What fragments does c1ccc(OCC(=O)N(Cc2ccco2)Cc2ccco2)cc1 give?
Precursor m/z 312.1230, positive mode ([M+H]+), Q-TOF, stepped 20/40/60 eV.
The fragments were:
major, 30-100%: 81.034
moderate, 5-30%: 107.050, 176.071
minor, 0-5%: 77.039, 161.060, 164.071
